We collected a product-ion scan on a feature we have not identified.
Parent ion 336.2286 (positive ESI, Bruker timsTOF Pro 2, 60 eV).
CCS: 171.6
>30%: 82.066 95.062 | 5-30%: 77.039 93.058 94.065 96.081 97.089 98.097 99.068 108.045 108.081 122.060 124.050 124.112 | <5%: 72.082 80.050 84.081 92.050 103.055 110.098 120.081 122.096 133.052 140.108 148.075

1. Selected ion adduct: [M+H]+
2. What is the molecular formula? C18H29N3O3
3. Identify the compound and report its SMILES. CN(C)C1(C)CCN(CC(O)COc2ccc(NC(C)=O)cc2)C1
